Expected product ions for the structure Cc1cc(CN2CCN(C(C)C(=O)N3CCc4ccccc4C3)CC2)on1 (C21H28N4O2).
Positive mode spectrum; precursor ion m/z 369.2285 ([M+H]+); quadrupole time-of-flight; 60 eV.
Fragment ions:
96.046 100 C5H6NO+
125.108 52 C7H13N2+
97.077 38 C5H9N2+
112.101 26 C6H12N2+
84.082 25 C5H10N+
151.087 23 C8H11N2O+
82.066 20 C5H8N+
208.145 16 C11H18N3O+
111.093 13 C6H11N2+
110.061 9 C6H8NO+
83.061 8 C4H7N2+
96.082 6 C6H10N+
110.085 4 C6H10N2+
94.066 4 C6H8N+
123.093 4 C7H11N2+
70.066 3 C4H8N+
139.088 3 C7H11N2O+
193.121 3
68.051 3 C4H6N+
80.050 2 C5H6N+
CCS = 195.7
